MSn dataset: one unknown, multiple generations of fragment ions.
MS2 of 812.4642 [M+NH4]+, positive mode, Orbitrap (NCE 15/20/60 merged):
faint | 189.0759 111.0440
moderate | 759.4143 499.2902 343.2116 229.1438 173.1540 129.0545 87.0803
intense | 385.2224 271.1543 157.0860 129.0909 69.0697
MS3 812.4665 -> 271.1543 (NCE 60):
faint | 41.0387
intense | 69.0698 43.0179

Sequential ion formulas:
C38H70NO17+ -(C24H47NO12)-> C14H23O5+
{"formula": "C38H66O17", "class": "Organic acids and derivatives > Carboxylic acids and derivatives > Hexacarboxylic acids and derivatives", "smiles": "O(C(=O)C(OC(=O)C(OC(C)=O)C(C)CC)C(C)CC)C(C(=O)OC(C(=O)OC(C(=O)OCC(O)C(O)C(O)C(O)CO)C(C)CC)C(C)CC)C(C)CC"}
